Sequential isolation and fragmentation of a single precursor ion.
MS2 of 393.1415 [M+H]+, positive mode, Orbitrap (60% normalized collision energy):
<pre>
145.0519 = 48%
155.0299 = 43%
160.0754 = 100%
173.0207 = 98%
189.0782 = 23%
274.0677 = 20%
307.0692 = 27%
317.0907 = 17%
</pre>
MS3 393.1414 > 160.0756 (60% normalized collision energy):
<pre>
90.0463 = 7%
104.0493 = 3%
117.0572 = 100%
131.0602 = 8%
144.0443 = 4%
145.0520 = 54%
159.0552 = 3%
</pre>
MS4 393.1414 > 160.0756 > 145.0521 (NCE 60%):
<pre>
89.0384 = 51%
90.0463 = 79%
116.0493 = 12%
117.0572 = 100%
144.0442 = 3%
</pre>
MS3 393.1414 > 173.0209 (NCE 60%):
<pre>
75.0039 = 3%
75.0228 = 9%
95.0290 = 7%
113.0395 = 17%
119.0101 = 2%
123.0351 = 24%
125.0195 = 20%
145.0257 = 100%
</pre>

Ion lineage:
C20H20F3N2O3+ -(C10H10F3NO2)-> C10H10NO+ -(CH3)-> C9H7NO+
C20H20F3N2O3+ -(C12H16N2O2)-> C8H4F3O+
{"formula": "C20H19F3N2O3", "smiles": "C(F)(F)(F)c1cccc(C(=O)Nc2ccc(OC)c(N3CCCCC3=O)c2)c1", "name": "N-[4-methoxy-3-(2-oxopiperidin-1-yl)phenyl]-3-(trifluoromethyl)benzamide"}
